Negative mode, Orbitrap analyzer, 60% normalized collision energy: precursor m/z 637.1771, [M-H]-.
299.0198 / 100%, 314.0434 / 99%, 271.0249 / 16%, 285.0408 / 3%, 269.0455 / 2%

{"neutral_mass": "638.1847", "candidate_formulas": "C29H39ClF3O6PS (-0.3 ppm), C29H34O16 (-0.5 ppm), C18H37Cl2N10O9P (-2.5 ppm); 538 CHNOPSFCl formulas within 5 ppm", "formula": "C29H34O16", "smiles": "COc1cc(O)c2c(=O)c(OC3OC(COC4OC(C)C(O)C(O)C4O)C(O)C(O)C3O)c(-c3ccc(OC)c(O)c3)oc2c1", "name": "Ombuoside", "main_genus": "Gynostemma"}
